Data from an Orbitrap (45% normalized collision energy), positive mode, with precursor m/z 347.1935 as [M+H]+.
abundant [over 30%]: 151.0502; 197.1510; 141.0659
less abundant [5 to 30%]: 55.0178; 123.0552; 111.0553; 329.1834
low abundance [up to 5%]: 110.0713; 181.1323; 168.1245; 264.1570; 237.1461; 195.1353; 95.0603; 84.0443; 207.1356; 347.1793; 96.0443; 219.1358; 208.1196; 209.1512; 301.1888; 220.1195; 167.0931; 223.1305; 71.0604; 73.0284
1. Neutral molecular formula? C15H22N8O2
2. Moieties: amide, aniline nitrogen, pyrimidine
3. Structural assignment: Cc1cc(=O)n(CC(=O)NCc2nc(N(C)C)nc(N(C)C)n2)cn1
